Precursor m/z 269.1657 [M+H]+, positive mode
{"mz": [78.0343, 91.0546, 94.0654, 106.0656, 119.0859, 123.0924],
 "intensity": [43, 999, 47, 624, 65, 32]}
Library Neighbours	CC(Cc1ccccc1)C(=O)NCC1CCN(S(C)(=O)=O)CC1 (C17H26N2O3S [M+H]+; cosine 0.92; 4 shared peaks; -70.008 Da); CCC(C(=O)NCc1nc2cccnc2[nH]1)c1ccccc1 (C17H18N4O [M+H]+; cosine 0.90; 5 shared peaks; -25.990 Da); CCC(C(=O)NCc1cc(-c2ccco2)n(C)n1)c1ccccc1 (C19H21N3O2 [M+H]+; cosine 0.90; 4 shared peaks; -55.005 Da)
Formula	C17H20N2O
Fragments	119.0859 C9H11+, 106.0656 C7H8N+, 94.0654 C6H8N+, 91.0546 C7H7+, 78.0343 C5H4N+
Groups	amide, benzene ring, pyridine
Smiles	CCC(C(=O)NCCc1ccccn1)c1ccccc1
Name	2-phenyl-N-[2-(pyridin-2-yl)ethyl]butanamide
Instrument	Bruker timsTOF Pro 2
Collision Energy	40 eV
Ccs	166.1
